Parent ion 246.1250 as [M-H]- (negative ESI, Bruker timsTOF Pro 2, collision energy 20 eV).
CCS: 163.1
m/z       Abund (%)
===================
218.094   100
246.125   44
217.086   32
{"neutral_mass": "247.1321", "formula": "C13H17N3O2", "precursor_ion": "C13H16N3O2-", "smiles": "CCOc1nc2cc(C(=O)N(C)CC)ccc2[nH]1"}
